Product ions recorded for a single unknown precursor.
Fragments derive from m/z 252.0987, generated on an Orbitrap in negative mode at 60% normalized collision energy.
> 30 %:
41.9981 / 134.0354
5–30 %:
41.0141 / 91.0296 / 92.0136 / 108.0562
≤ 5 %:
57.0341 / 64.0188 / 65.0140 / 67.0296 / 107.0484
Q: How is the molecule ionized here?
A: [M-H]-
Q: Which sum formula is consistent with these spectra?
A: C11H15N3O4
Q: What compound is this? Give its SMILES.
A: Cc1nc(NC(=O)OC(C)(C)C)ncc1C(=O)O
